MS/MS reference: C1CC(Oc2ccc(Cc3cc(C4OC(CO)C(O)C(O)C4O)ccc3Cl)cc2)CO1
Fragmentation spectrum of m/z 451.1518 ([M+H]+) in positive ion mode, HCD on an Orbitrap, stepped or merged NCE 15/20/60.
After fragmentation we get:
m/e;Height
45.033;7
71.049;100
85.028;7
107.049;10
139.031;12
167.026;6
177.091;6
191.026;13
264.079;48
355.110;9
